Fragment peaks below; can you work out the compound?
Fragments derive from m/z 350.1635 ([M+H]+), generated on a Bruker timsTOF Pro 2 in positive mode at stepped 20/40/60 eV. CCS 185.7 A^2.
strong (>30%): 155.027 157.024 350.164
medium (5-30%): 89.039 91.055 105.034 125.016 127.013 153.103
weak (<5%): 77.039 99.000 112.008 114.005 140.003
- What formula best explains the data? C18H24ClN3O2
- Assigned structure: CCc1nnc(C2CCCN(Cc3ccc(Cl)c(OC)c3)C2C)o1
